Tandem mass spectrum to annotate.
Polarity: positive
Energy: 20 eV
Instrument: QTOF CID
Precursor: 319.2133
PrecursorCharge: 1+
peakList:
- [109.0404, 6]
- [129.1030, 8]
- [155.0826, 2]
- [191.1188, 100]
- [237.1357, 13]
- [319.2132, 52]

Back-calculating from [M+H]+, 319.2133 - 1.0073 yields a neutral mass of 318.2060 Da.
15 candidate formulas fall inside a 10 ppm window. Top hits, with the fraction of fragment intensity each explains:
C17H26N4O2 +1.4 ppm, 100%
C12H27ClN8 +4.1 ppm, 94%
C10H23FN10O +6.3 ppm, 98%
Rather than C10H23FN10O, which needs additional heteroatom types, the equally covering C17H26N4O2 is selected (+1.4 ppm, RDBE 7).
Which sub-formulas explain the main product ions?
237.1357 C11H17N4O2+, loss of C6H10
191.1188 C11H15N2O+, loss of C6H12N2O
129.1030 C6H13N2O+, loss of C11H14N2O
109.0404 C5H5N2O+, loss of C12H22N2O
Identified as n1cc(C(=O)N2CC(C)C(C(N)=O)C2)c(C)n1C1CCCCC1 (molecular formula C17H26N4O2).
Stereo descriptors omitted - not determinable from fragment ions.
